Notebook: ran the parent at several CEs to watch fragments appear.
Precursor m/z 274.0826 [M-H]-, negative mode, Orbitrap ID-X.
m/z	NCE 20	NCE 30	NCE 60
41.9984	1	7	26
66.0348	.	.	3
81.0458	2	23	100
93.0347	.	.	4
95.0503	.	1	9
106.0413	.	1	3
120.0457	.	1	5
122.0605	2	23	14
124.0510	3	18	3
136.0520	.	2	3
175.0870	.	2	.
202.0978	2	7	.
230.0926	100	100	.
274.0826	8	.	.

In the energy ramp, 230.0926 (C12H12N3O2-) starts as the base peak and 81.0458 (C4H5N2-) ends as it.
Main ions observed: 230.0926 C12H12N3O2-; 124.0510 C5H6N3O-; 122.0605 C7H8NO-; 81.0458 C4H5N2-; 41.9984 CNO-. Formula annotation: C13H13N3O4. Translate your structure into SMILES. Cc1ncc(C(=O)N2CCc3occc3C2C(=O)O)[nH]1.
